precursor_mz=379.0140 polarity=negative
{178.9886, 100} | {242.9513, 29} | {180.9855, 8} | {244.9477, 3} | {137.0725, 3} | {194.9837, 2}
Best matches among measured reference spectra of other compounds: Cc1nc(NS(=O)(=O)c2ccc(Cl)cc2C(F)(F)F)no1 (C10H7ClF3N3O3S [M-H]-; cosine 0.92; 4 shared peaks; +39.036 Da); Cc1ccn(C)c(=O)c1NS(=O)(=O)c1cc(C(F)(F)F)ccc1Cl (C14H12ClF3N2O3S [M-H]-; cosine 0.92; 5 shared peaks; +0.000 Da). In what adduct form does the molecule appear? [M-H]-. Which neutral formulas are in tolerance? C14H12ClF3N2O3S (+0.9 ppm), C13H4N10O3S (+6.4 ppm), C9H15ClFN2O9P (+6.6 ppm), C19H12ClF3OS (-9.7 ppm); 210 CHNOPSFCl formulas within 10 ppm. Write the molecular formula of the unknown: C14H12ClF3N2O3S. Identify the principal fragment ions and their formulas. 242.9513 C7H3ClF3O2S-, 178.9886 C7H3ClF3-. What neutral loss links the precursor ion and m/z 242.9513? C7H8N2O. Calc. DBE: 8. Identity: 3-chloro-N-(1,4-dimethyl-2-oxo-1,2-dihydropyridin-3-yl)-5-(trifluoromethyl)benzene-1-sulfonamide. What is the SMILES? Cc1ccn(C)c(=O)c1NS(=O)(=O)c1cc(Cl)cc(C(F)(F)F)c1. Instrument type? Bruker timsTOF Pro 2. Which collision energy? 40 eV. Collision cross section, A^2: 176.3.
